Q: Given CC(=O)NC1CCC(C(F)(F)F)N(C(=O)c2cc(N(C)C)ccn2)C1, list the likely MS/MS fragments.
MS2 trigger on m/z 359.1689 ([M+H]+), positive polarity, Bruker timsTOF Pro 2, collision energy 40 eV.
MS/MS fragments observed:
94.0655 26
106.0530 27
121.0766 999
149.0714 57
152.0688 101
167.0821 95
300.1319 25
359.1695 45
